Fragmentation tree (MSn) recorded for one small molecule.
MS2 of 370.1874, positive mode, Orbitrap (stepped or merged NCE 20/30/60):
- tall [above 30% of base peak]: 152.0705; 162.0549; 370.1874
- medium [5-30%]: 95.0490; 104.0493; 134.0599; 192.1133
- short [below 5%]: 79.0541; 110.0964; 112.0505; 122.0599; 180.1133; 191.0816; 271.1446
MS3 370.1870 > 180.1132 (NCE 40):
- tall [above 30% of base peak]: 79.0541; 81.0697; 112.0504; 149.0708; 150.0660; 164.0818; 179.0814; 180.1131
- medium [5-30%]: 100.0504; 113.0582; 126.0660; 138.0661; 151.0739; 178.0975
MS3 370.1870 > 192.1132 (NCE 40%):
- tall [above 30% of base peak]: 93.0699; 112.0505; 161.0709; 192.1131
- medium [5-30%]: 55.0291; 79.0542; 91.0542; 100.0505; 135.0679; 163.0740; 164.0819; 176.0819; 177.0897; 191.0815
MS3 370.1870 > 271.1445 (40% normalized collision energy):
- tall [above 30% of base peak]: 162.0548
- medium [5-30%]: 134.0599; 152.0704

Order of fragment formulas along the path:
C19H24N5O3+ -(C10H10N2O2)-> C9H14N3O+
C19H24N5O3+ -(C9H10N2O2)-> C10H14N3O+
C19H24N5O3+ -(C3H5N3O)-> C16H19N2O2+
Question: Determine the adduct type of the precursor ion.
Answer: [M+H]+
Question: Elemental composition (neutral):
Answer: C19H23N5O3
Question: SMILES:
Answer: Cn1c(C2C(C3CC3)CCN2C(=O)c2cnc3c(c2)CCOC3)n[nH]c1=O
